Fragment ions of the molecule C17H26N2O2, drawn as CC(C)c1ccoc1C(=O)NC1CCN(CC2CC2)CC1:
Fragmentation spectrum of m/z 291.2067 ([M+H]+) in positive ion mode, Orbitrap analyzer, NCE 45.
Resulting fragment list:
{220.133, 0.07} <C13H18NO2+>,{138.127, 1.00} <C9H16N+>,{137.059, 0.30} <C8H9O2+>,{110.096, 0.13} <C7H12N+>,{84.080, 0.93} <C5H10N+>,{82.065, 0.05} <C5H8N+>,{56.049, 0.13} <C3H6N+>,{55.054, 0.89} <C4H7+>
